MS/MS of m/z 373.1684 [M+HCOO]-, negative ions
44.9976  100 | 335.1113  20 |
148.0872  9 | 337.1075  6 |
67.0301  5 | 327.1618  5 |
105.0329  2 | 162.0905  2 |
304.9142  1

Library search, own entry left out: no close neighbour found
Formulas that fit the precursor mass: C18H21FN4O (+0.8 ppm), C8H19F3N10O (+2.0 ppm), C10H28N6O2S2 (-4.0 ppm), C21H20N4 (+4.3 ppm), C17H25FO5 (+4.9 ppm); 19 CHNOPSFCl formulas within 5 ppm
What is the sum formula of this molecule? C18H21FN4O
Annotate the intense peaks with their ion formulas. 327.1618 C18H20FN4O-; 67.0301 C3H3N2-
Top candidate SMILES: O=C(NCc1ccc(F)cc1)N1C2CCC1CC(n1cccn1)C2
Instrument: Orbitrap ID-X, MSn scans merged into one pseudo-MS2
Energy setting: merged NCE 15/20/40/60
